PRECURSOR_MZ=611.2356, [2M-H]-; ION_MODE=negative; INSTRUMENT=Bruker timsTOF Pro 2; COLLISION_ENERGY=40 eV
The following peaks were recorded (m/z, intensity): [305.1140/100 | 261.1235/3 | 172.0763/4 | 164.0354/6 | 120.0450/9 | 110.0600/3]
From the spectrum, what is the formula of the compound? C15H18N2O5. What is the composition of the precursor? C30H35N4O10-. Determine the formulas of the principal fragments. 305.1140 C15H17N2O5-, 164.0354 C8H6NO3-, 120.0450 C7H6NO-. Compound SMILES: NC(=O)CC1(NC(=O)c2ccc(C(=O)O)cc2)CCOCC1.
